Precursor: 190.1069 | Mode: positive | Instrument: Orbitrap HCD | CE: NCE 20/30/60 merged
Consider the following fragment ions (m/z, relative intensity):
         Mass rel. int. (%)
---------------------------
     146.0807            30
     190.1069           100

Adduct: [M+H-H2O]+
Candidate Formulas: C8H17NO5 (-2.3 ppm), C9H18FNOS (+4.2 ppm)
Formula: C8H17NO5
Precursor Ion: C8H16NO4+
Class: Organoheterocyclic compounds > Piperidines
Name: Miglitol
Smiles: C1(O)C(O)CN(CCO)C(CO)C1O
Reported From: Hintonia latiflora
